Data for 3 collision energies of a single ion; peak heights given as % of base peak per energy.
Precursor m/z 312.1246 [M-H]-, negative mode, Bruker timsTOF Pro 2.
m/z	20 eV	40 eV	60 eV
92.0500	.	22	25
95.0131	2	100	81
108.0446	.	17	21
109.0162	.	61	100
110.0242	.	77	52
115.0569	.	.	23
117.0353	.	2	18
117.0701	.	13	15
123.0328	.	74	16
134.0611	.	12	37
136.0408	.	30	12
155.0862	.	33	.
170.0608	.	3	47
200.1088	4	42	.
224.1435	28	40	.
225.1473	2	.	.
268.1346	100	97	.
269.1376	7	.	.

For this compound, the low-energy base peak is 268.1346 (C17H18NO2-) and the high-energy base peak is 109.0162 (C5H3NO2-).
Question: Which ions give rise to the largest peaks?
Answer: 268.1346 C17H18NO2-, 224.1435 C16H18N-, 200.1088 C13H14NO-, 170.0608 C11H8NO-, 155.0862 C12H11-, 136.0408 C7H6NO2-, 134.0611 C8H8NO-, 123.0328 C6H5NO2-
Question: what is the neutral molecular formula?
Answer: C18H19NO4
Question: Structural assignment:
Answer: O=C(O)c1ccc(C(=O)N2CCCC2CCc2ccccc2)o1
